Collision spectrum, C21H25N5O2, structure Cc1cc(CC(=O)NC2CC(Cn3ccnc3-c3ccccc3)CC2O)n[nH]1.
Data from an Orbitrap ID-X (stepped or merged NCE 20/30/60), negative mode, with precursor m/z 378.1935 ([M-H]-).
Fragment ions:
MZ	Abund %	Annotation
41.998	18	CNO-
95.061	60
121.040	26
139.051	7
143.061	77
378.192	100	C21H24N5O2-
